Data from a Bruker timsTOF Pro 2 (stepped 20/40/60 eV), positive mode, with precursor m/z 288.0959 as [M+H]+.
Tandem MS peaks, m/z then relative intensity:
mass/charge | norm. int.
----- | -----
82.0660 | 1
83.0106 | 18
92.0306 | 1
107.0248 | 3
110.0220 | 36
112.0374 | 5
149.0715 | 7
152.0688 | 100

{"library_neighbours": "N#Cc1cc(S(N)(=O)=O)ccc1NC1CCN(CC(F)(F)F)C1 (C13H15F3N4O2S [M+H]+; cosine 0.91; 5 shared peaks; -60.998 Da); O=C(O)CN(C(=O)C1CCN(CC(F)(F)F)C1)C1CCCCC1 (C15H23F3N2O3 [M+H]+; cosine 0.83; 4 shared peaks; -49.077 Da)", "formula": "C12H12F3N3O2", "smiles": "FC(F)(F)CN(Cc1nc(-c2ccco2)no1)C1CC1", "name": "N-{[3-(furan-2-yl)-1,2,4-oxadiazol-5-yl]methyl}-N-(2,2,2-trifluoroethyl)cyclopropanamine"}
